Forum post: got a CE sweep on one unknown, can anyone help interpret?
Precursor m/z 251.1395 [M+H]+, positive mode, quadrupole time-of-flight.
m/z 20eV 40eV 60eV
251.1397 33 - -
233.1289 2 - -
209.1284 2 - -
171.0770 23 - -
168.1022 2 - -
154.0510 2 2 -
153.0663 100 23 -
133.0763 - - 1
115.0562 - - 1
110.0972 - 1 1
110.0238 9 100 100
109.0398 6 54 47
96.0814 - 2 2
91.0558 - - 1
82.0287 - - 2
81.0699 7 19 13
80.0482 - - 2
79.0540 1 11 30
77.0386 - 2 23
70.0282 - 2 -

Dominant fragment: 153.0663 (C7H9N2O2+) at low energy, 110.0238 (C5H4NO2+) at high energy.
1. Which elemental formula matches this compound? C13H18N2O3
2. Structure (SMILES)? O=C(c1cc(C)on1)N1CCOC2CCCCC21
3. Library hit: 4-(5-methyl-1,2-oxazole-3-carbonyl)-octahydro-2H-1,4-benzoxazine
